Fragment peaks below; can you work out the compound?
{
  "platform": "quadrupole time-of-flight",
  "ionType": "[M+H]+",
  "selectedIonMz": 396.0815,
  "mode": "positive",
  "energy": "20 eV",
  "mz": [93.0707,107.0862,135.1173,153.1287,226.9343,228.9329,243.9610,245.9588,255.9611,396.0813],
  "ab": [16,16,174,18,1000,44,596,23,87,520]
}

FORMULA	C18H22BrNO4
SMILES	C1CCC1(CNC(=O)c1cc2c(cc1Br)OCO2)C1CCCCO1
